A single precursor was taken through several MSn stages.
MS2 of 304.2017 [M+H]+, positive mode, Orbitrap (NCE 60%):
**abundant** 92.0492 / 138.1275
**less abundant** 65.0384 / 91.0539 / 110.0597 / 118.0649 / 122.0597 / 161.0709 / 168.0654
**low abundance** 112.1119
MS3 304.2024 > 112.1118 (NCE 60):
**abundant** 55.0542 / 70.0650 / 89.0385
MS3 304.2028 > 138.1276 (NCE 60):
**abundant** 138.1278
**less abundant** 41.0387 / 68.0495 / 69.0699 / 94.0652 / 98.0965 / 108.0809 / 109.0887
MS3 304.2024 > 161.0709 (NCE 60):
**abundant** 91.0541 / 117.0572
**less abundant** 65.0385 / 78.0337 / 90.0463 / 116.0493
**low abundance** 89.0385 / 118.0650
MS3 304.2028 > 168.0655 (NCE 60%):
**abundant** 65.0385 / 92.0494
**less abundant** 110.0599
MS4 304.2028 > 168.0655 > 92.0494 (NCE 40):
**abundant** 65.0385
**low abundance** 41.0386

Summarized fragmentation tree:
C17H26N3O2+ -(C10H12N2O2)-> C7H14N+
C17H26N3O2+ -(C8H10N2O2)-> C9H16N+
C17H26N3O2+ -(C8H17NO)-> C9H9N2O+
Q: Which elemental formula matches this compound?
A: C17H25N3O2
Q: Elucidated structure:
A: COc1cc(C)cnc1C(=O)NCC1CCN(C2CC2)CC1
